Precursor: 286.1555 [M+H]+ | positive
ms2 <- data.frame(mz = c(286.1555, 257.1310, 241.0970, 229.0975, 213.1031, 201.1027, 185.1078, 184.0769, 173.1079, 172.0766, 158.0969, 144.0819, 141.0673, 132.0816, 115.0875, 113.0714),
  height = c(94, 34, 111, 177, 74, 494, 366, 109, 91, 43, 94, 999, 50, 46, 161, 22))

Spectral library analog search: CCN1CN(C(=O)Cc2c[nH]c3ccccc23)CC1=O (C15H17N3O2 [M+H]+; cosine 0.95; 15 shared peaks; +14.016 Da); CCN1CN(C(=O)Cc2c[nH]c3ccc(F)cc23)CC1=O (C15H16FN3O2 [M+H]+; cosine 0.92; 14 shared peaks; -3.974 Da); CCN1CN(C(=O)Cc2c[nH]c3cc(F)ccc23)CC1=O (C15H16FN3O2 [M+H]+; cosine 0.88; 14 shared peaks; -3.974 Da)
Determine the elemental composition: C16H19N3O2
Annotated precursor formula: C16H20N3O2+
Annotated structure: CCN1CN(C(=O)Cc2c[nH]c3c(C)cccc23)CC1=O
MS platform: Bruker timsTOF Pro 2
Energy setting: 20 eV
Collision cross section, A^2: 172.4
